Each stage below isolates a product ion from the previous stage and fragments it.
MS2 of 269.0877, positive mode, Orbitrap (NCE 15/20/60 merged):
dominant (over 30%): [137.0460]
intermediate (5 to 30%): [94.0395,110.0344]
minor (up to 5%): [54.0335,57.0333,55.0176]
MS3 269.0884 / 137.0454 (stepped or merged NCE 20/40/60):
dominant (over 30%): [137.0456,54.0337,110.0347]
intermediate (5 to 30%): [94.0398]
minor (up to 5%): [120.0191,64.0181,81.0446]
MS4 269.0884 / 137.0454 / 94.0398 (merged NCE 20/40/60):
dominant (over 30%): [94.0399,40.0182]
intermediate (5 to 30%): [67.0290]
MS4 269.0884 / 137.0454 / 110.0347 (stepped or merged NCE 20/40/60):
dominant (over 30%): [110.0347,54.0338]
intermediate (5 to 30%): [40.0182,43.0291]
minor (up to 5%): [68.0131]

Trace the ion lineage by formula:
C10H13N4O5+, minus C5H8O4 gives C5H5N4O+, minus CHNO gives C4H4N3+
C10H13N4O5+, minus C5H8O4 gives C5H5N4O+, minus CHN gives C4H4N3O+
What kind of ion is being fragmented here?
[M+H]+
Which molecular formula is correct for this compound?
C10H12N4O5
Can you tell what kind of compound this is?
Pyrazolo3,4-dpyrimidine glycosides
Structure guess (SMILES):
OCC1OC(n2ncc3c(O)ncnc32)C(O)C1O
What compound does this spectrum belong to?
(2R,3S,4R,5R)-2-(hydroxymethyl)-5-(4-hydroxypyrazolo[3,4-d]pyrimidin-1-yl)oxolane-3,4-diol
